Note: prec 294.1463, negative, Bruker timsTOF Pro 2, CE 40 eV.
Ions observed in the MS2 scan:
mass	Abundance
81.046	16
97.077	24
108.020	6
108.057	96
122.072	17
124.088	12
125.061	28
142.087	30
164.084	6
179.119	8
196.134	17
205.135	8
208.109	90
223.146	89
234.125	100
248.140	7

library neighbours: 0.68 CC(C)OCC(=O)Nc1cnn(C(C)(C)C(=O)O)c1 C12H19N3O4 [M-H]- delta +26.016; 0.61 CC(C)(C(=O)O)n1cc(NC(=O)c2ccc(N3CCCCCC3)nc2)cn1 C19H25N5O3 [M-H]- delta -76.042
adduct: [M-H]-
formula: C14H21N3O4
fragments: 234.125 C12H16N3O2-, 208.109 C10H14N3O2-, 108.057 C5H6N3-
groups: carboxylic acid; amide; pyrazole
smiles: CC1CC(C(=O)Nc2cnn(C(C)(C)C(=O)O)c2)CCO1
